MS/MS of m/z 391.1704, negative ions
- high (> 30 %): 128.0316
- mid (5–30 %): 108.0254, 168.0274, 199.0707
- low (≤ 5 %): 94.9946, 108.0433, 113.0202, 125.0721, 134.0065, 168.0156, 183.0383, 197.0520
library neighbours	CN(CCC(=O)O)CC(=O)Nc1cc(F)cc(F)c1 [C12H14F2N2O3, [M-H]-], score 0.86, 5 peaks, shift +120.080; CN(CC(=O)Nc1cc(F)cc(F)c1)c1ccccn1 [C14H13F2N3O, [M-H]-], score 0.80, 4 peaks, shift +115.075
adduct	[M-H]-
formula	C18H22F2N6O2
fragments	199.0707 C9H9F2N2O-; 168.0274 C8H4F2NO-; 128.0316 C6H4F2N-; 108.0254 C6H3FN-
rdbe	10
smiles	Cc1c(C(=O)N(C)CC(=O)Nc2cc(F)cc(F)c2)nnn1C1CCNCC1
name	N-(3,5-difluorophenyl)-2-{N-methyl-1-[5-methyl-1-(piperidin-4-yl)-1H-1,2,3-triazol-4-yl]formamido}acetamide
instrument	Bruker timsTOF Pro 2
collision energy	60 eV
ccs	213.6
